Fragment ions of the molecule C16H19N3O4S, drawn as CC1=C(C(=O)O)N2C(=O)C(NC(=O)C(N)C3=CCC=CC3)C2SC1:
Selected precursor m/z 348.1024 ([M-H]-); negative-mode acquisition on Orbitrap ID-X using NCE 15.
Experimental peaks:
#1 235.054 <100> <C11H11N2O2S->
#2 270.124 <62> <C15H16N3O2->
#3 314.114 <32> <C16H16N3O4->
#4 258.124 <23> <C14H16N3O2->
#5 189.066 <16> <C10H9N2O2->
#6 237.070 <15> <C11H13N2O2S->
#7 112.040 <14> <C5H6NO2->
#8 304.111 <14> <C15H18N3O2S->
#9 158.028 <14> <C6H8NO2S->
#10 191.082 <12> <C10H11N2O2->
#11 348.101 <11> <C16H18N3O4S->
